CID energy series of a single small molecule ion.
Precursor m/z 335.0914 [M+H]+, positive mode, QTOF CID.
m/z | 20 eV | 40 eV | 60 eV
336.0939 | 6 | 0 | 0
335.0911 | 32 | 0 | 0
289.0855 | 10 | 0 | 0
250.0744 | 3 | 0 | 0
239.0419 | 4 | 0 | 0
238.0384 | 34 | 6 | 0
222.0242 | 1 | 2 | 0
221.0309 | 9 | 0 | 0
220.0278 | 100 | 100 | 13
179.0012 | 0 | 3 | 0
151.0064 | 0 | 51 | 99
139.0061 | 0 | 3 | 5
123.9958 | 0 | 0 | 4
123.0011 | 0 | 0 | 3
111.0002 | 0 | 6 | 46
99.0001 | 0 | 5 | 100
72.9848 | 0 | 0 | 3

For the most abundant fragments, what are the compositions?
220.0278 C10H7ClN3O+; 111.0002 C6H4Cl+
MolecularFormula:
C15H15ClN4O3
Compound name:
2-{1-[1-(4-chlorophenyl)-5-methyl-1H-1,2,4-triazol-3-yl]-N-cyclopropylformamido}acetic acid
Structural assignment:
Cc1nc(C(=O)N(CC(=O)O)C2CC2)nn1-c1ccc(Cl)cc1
